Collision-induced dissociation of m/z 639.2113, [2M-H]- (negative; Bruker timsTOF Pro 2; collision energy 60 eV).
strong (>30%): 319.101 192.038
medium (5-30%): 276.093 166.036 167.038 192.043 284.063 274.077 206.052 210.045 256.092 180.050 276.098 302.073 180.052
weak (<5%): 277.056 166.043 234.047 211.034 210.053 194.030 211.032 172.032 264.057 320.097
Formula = C15H14F2N4O2
Fragments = 319.101 C15H13F2N4O2-; 192.038 C9H4F2N3-
Smiles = NC(=O)C12CC(CN1C(=O)c1ccc3[nH]c(C(F)F)nc3c1)C2
